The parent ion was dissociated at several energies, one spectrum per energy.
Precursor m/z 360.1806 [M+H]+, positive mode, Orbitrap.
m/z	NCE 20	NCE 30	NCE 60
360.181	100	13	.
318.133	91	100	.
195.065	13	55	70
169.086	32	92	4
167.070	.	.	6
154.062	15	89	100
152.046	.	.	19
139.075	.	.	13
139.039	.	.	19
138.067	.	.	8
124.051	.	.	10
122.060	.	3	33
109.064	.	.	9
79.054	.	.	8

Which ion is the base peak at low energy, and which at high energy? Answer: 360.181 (C20H26NO5+) and 154.062 (C8H10O3+), respectively.
Fragments	318.133 C17H20NO5+, 195.065 C10H11O4+, 169.086 C9H13O3+, 154.062 C8H10O3+, 152.046 C8H8O3+, 139.075 C8H11O2+, 124.051 C7H8O2+, 122.060 C7H8NO+
Formula	C20H25NO5
Smiles	O(C)c1cc(C(=O)Nc2cc(C)c(O)cc2C(C)C)cc(OC)c1OC
Name	N-(4-Hydroxy-2-isopropyl-5-methylphenyl)-3,4,5-trimethoxybenzamide
